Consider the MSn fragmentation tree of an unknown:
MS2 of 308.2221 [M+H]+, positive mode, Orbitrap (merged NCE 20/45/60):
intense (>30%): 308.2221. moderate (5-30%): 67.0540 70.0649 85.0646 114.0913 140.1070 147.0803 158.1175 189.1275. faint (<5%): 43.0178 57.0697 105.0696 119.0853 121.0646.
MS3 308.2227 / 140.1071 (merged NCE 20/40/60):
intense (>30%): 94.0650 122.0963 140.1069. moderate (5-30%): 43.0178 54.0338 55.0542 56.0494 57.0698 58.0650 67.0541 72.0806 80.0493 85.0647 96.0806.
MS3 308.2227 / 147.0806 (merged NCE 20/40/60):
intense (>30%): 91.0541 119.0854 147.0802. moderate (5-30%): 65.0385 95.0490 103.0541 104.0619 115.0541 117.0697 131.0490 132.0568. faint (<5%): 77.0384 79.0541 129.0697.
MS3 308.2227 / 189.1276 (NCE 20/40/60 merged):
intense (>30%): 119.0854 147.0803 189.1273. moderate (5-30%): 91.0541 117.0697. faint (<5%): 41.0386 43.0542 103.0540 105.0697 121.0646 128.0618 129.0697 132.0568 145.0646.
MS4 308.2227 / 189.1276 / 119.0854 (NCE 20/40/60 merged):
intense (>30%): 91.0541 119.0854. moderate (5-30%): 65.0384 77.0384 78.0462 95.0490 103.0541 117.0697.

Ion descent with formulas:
C18H30NO3+, minus C10H16O2 gives C8H14NO+
C18H30NO3+, minus C8H19NO2 gives C10H11O+
C18H30NO3+, minus C5H13NO2 gives C13H17O+, minus C4H6O gives C9H11+
formula	C18H29NO3
smiles	C1COC(CNCC(O)COc2cc(C)ccc2C(C)C)C1
name	1-(2-isopropyl-5-methylphenoxy)-3-[(tetrahydro-2-furanylmethyl)amino]-2-propanol
